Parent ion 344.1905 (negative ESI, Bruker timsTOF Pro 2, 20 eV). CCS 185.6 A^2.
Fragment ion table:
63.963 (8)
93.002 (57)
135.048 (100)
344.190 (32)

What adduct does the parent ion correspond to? [M-H]-
Possible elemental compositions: C17H31NO4S (+1.1 ppm), C18H27N5S (-2.7 ppm), C18H32FNS2 (+5.1 ppm); 25 CHNOPSFCl formulas within 10 ppm
What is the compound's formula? C17H31NO4S
Fragment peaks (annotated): 135.048 C5H11O2S-; 93.002 C2H5O2S-; 63.963 O2S-
Anyone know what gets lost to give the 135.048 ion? C12H19NO2
Structural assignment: CCOC1CC(NC(=O)C(C)S(=O)(=O)C(C)C)C12CCCCC2
